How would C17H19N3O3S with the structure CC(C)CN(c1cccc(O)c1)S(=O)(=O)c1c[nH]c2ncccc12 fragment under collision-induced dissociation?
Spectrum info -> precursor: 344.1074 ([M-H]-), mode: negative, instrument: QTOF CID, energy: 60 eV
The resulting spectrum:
115.030:42[C7H3N2-] 116.038:100[C7H4N2-] 132.033:11
